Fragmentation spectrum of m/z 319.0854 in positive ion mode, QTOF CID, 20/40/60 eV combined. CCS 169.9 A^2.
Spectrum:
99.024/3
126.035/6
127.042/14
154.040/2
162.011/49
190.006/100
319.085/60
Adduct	[M+H]+
Neutral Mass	318.0771
Precursor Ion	C16H16ClN2O3+
Fragments	190.006 C10H5ClNO+, 162.011 C9H5ClN+, 127.042 C9H5N+, 126.035 C9H4N+
Formula	C16H15ClN2O3
Rdbe	10
Groups	carboxylic acid, amide, benzene ring, pyridine, piperidine, aryl chloride
Smiles	O=C(O)C1CCN(C(=O)c2cc(Cl)cc3cccnc23)CC1
Name	1-(6-chloroquinoline-8-carbonyl)piperidine-4-carboxylic acid
